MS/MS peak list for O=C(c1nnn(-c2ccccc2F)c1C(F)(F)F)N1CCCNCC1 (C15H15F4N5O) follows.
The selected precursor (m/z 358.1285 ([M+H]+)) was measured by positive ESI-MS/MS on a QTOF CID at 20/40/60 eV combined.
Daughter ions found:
strong (>30%): 212.033 230.024 358.129 [C15H16F4N5O+]
medium (5-30%): 99.092 [C5H11N2+] 146.041 162.042 182.022 202.028 210.017 232.039
weak (<5%): 99.056 [C4H7N2O+] 134.041 164.031 242.109 262.116 315.087 [C13H11F4N4O+]
CCS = 177.6
